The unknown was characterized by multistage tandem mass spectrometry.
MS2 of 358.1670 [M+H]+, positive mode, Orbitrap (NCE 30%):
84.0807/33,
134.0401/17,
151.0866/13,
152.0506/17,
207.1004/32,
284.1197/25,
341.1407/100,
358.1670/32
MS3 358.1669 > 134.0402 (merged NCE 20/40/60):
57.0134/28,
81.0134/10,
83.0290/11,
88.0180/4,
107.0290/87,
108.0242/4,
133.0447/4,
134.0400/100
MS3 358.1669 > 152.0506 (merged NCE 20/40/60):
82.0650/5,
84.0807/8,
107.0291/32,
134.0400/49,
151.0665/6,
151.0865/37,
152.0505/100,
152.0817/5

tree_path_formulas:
C18H21FN5O2+ -(C10H16N4O2)-> C8H5FN+
1. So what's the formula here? C18H20FN5O2
2. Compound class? Benzene and substituted derivatives / Benzonitriles
3. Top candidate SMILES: Cn1c(=O)cc(N2CCCC(N)C2)n(Cc2cc(F)ccc2C#N)c1=O
4. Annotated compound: Trelagliptin
